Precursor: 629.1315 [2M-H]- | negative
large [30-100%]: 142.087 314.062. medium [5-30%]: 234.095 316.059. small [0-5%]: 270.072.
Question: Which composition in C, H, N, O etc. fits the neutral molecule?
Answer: C14H18ClNO3S
Question: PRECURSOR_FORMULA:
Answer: C28H35Cl2N2O6S2-
Question: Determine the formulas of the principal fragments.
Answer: 314.062 C14H17ClNO3S-, 234.095 C13H16NOS-, 142.087 C7H12NO2-
Question: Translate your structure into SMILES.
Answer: C(CC(=O)N1CCCC(C(=O)O)C1C)c1cc(Cl)cs1
Question: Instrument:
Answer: Bruker timsTOF Pro 2
Question: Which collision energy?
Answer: 40 eV
Question: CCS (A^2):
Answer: 242.9
